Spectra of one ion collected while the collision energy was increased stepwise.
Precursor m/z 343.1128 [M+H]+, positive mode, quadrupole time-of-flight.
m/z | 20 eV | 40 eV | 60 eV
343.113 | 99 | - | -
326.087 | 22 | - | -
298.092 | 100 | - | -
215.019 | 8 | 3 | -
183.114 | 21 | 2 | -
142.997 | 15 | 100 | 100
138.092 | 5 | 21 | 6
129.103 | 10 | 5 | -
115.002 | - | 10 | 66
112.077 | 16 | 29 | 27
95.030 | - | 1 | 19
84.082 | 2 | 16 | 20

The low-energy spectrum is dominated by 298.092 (C14H17FNO3S+), the high-energy spectrum by 142.997 (C6H4FOS+).
1. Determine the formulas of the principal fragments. 326.087 C15H17FNO4S+; 298.092 C14H17FNO3S+; 142.997 C6H4FOS+; 129.103 C6H13N2O+; 112.077 C6H10NO+; 95.030 C6H4F+; 84.082 C5H10N+
2. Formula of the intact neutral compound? C15H19FN2O4S
3. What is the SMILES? NC(=O)C1CCN(C(=O)CCS(=O)(=O)c2ccc(F)cc2)CC1
